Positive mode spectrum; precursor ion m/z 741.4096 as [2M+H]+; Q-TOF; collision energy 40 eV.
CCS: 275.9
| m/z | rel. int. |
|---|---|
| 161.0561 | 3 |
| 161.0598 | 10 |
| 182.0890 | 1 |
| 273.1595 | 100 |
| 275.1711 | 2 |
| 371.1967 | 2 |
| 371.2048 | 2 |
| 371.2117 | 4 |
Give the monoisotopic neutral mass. 370.2005
What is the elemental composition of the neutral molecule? C20H26N4O3
Which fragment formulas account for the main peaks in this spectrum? 273.1595 C16H21N2O2+, 161.0598 C10H9O2+
Structure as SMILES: C=CCOc1ccccc1C(=O)N1CCN(C(C)c2nc(CC)no2)CC1
